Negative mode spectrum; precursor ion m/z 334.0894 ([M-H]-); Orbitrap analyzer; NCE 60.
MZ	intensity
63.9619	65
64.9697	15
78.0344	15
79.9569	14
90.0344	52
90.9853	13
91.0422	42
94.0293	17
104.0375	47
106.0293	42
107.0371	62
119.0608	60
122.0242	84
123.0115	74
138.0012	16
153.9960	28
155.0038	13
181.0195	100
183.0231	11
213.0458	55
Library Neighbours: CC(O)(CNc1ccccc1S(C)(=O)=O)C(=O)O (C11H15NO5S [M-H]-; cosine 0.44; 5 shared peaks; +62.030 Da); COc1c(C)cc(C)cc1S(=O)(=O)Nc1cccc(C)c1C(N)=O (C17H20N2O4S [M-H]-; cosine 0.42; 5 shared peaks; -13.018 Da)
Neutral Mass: 335.0973
Formula: C12H21N3O4S2
Fragments: 213.0458 C9H11NO3S-, 181.0195 C8H7NO2S-, 153.9960 C6H4NO2S-, 138.0012 C6H4NOS-, 123.0115 C3H7O3S-, 91.0422 C6H5N-, 90.0344 C6H4N-, 63.9619 O2S-
Smiles: CN=S(=O)(c1ccc(NS(=O)(=O)CCOC)cc1)N(C)C
Name: 4-(2-methoxyethanesulfonamido)-N,N,N-trimethylbenzene-1-sulfonoimidamide
